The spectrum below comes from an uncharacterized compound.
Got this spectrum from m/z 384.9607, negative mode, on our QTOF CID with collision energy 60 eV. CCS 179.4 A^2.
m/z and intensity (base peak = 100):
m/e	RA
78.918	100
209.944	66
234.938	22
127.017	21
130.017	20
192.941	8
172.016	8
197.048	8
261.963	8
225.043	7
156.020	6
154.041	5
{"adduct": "[M-H]-", "formula": "C12H11BrN4O4S", "smiles": "CS(=O)(=O)CCc1noc(-c2cc(Br)cc3[nH]c(=O)[nH]c23)n1", "name": "6-bromo-4-[3-(2-methanesulfonylethyl)-1,2,4-oxadiazol-5-yl]-2,3-dihydro-1H-1,3-benzodiazol-2-one"}
